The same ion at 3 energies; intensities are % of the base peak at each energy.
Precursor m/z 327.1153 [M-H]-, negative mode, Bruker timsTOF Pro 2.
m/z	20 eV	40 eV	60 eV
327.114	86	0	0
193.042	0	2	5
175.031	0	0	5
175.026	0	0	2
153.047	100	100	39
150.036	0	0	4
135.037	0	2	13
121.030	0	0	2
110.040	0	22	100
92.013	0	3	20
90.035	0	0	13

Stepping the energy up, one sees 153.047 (C7H6FN2O-) lose its lead to 110.040 (C6H5FN-).
- Which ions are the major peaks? 153.047 C7H6FN2O-; 135.037 C7H4FN2-; 110.040 C6H5FN-; 90.035 C6H4N-
- Which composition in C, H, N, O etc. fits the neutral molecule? C18H17FN2O3
- Identify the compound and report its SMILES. C(C(=O)Nc1ccc(C(N)=O)c(F)c1)C1OCCc2ccccc21
